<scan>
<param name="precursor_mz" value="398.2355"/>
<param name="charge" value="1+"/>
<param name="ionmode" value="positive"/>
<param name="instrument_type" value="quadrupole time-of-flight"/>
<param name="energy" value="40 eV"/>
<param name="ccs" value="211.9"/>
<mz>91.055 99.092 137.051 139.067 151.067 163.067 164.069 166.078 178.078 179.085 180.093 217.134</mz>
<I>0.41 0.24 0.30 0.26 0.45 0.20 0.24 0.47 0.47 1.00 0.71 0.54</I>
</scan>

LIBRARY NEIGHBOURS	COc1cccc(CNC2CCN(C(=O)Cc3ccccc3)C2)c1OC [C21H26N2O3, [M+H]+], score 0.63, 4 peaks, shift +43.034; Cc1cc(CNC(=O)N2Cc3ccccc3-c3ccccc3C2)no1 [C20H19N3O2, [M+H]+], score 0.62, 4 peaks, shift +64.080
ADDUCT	[M+H]+
FORMULA	C22H28FN5O
DIAGNOSTIC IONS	91.055 = benzyl/tropylium
SMILES	CN1CCN(Cc2ccc(C(=O)N3CCN(c4ccc(F)cn4)CC3)cc2)CC1
